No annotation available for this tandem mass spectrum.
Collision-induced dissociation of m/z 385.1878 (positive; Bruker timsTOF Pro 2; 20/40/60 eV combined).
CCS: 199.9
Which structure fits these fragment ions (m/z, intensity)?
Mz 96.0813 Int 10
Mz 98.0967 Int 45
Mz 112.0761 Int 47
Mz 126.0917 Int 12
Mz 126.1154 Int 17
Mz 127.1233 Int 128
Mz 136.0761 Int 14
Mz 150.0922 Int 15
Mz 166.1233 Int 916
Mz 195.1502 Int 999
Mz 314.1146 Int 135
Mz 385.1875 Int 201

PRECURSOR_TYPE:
[M+H]+
Empirical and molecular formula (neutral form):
C20H24N4O4
Can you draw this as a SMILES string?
CC1(C)CN(C(=O)C2CC2)CCN1Cc1nc(-c2ccc3c(c2)OCO3)no1
Give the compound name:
1-{[3-(1,3-dioxaindan-5-yl)-1,2,4-oxadiazol-5-yl]methyl}-4-cyclopropanecarbonyl-2,2-dimethylpiperazine
